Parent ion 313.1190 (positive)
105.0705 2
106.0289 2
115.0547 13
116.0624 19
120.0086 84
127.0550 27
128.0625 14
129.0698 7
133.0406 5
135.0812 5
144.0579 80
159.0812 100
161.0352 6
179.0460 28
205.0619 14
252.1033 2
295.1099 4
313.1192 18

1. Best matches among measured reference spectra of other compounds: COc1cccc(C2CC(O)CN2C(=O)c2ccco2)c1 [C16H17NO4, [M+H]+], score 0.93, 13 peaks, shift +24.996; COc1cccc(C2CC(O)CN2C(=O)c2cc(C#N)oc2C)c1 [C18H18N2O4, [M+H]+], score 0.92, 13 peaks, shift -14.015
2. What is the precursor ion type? [M+H]+
3. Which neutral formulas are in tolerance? C14H17FN2O5 (-1.4 ppm), C9H18ClFN6O3 (+1.4 ppm), C8H18FN6O4P (+1.9 ppm), C17H16N2O4 (+2.3 ppm), C17H19ClF2O (+7.9 ppm); 52 CHNOPSFCl formulas within 10 ppm
4. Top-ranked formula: C17H16N2O4
5. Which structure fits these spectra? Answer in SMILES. COc1cccc(C2CC(O)CN2C(=O)c2ccc(C#N)o2)c1
6. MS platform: Bruker timsTOF Pro 2
7. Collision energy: stepped 20/40/60 eV
8. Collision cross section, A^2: 175.0
